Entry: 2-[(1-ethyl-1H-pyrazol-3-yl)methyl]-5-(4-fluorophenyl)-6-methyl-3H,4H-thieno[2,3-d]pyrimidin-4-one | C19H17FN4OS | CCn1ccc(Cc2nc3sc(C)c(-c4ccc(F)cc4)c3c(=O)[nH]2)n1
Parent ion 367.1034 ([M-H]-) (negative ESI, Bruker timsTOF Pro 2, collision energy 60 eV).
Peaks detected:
strong (>30%): 105.0336 232.0228
medium (5-30%): 65.0137 [C3HN2-] 106.0413 134.0708 298.0454 309.0507
weak (<5%): 65.9987 118.0396 151.0017 202.0145 205.0156 230.0359 273.0484 277.0817 278.0739 296.0456 338.0623 [C17H11FN4OS-] 339.0662
